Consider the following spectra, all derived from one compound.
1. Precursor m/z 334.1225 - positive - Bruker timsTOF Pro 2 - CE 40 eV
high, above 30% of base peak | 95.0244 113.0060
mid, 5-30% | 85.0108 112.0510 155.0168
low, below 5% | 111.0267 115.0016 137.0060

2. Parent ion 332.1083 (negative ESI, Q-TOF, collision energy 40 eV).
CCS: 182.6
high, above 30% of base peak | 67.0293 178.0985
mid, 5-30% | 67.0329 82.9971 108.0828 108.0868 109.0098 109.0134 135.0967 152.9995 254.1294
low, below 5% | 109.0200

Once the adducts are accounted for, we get 333.1152 from 334.1225 as [M+H]+, 333.1156 from 332.1083 as [M-H]-.
Question: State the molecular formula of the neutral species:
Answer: C16H19N3O3S
Question: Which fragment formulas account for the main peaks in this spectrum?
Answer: from the [M+H]+ precursor, 155.0168 C7H7O2S+, 112.0510 C4H6N3O+, 111.0267 C6H7S+, 95.0244 C4H3N2O+, 85.0108 C4H5S+
Question: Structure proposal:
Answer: O=C(O)CC(NC(=O)c1ccnn1C1CCCC1)c1cccs1
